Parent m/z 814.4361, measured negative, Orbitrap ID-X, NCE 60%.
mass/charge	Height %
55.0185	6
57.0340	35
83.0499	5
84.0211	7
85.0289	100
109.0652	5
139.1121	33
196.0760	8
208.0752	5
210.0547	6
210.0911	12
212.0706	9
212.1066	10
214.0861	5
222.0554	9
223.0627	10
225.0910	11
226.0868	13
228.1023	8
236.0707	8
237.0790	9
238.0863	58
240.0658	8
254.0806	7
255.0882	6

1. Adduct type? [M+HCOO]-
2. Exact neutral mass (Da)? 769.4401
3. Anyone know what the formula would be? C43H63NO11
4. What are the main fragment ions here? 139.1121 C9H15O-; 85.0289 C4H5O2-; 84.0211 C4H4O2-; 57.0340 C3H5O-; 55.0185 C3H3O-
5. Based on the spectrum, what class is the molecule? Milbemycins
6. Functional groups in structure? lactone; alcohol; methoxy
7. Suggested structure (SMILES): COC1CC(OC2C(C)=CCC3CC(CC4(CCC(C)C(C5CCCCC5)O4)O3)OC(=O)C3C=C(C)C(=NO)C4OCC(=CC=CC2C)C34O)OC(C)C1O
8. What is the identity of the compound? selamectin
